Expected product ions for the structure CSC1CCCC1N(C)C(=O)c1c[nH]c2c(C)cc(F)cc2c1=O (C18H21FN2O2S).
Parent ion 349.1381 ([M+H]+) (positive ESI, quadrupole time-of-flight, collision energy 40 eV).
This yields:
204.046 <100> = C11H7FNO2+, 146.101 <22> = C7H16NS+, 98.097 <12> = C6H12N+, 115.058 <11> = C6H11S+, 176.051 <7> = C10H7FNO+, 67.055 <6> = C5H7+, 148.056 <4> = C9H7FN+, 160.056 <3> = C10H7FN+
Collision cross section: 180.5
